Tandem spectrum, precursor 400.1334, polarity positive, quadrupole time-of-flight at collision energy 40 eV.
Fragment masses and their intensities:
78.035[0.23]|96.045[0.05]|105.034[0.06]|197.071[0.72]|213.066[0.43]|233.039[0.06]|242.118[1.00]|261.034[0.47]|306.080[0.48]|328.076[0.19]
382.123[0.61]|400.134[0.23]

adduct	[M+H]+
formula	C20H21N3O4S
smiles	O=C(Nc1ccccn1)c1ccc(S(=O)(=O)N2CC3CC4CC3C2C4O)cc1
